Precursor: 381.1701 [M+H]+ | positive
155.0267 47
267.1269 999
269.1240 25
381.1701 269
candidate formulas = C18H25ClN4O3 (+3.4 ppm), C18H25ClF4N2 (-3.7 ppm), C12H26F2N2O9 (+5.8 ppm), C19H20N6O3 (+8.2 ppm); 97 CHNOPSFCl formulas within 10 ppm
formula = C18H25ClN4O3
groups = methoxy; tertiary amine; benzene ring; piperazine; aryl chloride
smiles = O(C)Cc1noc(C(C)N2CCN(Cc3cc(Cl)ccc3OC)CC2)n1
instrument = Bruker timsTOF Pro 2
collision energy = 20 eV
ccs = 189.7
